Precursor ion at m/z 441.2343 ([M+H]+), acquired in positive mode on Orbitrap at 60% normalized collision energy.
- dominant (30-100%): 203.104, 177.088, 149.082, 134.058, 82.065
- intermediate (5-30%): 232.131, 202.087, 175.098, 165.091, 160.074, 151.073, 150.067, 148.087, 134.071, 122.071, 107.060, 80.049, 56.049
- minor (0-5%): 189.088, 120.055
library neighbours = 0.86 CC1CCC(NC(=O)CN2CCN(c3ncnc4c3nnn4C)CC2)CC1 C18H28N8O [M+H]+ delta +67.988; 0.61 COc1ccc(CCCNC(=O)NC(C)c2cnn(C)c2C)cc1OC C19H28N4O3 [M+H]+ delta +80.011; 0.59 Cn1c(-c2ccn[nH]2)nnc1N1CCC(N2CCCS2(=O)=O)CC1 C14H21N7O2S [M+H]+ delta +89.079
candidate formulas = C18H34F2N4O4S (+0.3 ppm), C15H32F4N4O6 (+2.8 ppm), C21H28N8O3 (-3.2 ppm); 60 CHNOPSFCl formulas within 5 ppm
formula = C21H28N8O3
smiles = COc1ccc(CCNC(=O)CN2CCN(c3ncnc4c3nnn4C)CC2)cc1OC
